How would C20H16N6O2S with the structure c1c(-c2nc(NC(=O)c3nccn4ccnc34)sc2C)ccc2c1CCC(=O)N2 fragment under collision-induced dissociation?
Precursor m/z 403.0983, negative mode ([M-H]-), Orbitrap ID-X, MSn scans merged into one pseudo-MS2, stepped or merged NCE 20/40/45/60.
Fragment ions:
strong, > 30 %: [92.0252 186.0417 284.0492 [C14H10N3O2S-]]
medium, 5–30 %: [57.9752 118.0408 [C6H4N3-] 181.0072 257.0618 403.0990 [C20H15N6O2S-]]
weak, ≤ 5 %: [40.0191 [C2H2N-] 41.9982 [CNO-] 117.0457 224.0819]
